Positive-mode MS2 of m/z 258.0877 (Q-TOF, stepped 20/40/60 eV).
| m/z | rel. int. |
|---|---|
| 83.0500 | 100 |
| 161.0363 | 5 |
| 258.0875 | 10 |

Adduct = [M+H]+
Neutral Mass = 257.0800
Formula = C13H11N3O3
Rdbe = 10
Smiles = CC1CC1c1nc(-c2ccc3oc(=O)[nH]c3c2)no1
